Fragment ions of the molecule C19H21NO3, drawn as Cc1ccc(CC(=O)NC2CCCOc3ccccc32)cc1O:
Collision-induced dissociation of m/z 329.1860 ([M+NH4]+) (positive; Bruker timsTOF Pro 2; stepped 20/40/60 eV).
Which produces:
mass/charge, height
329.1861, 5
178.0872, 3
152.1073, 10
135.0809, 100
120.0582, 4
105.0701, 18
103.0548, 10
91.0549, 2
79.0547, 7
77.0392, 5
